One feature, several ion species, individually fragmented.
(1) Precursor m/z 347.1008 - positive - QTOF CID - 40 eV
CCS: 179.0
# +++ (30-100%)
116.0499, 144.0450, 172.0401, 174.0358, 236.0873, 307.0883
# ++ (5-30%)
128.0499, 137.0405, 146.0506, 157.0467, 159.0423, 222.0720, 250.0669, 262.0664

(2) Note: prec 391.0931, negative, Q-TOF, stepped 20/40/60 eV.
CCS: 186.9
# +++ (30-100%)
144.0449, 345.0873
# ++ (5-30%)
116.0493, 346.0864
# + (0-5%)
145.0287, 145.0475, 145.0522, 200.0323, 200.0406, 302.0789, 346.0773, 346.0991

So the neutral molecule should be 346.0935 from 347.1008 as [M+H]+, 346.0949 from 391.0931 as [M+HCOO]-.
- Write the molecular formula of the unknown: C18H13F3N2O2
- Which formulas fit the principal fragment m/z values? from the [M+H]+ precursor, 307.0883 C18H12FN2O2+, 172.0401 C10H6NO2+, 159.0423 C8H6F3+, 128.0499 C9H6N+, 116.0499 C8H6N+
- Structure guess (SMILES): c1c(CNC(=O)c2cc(=O)[nH]c3ccccc23)cccc1C(F)(F)F
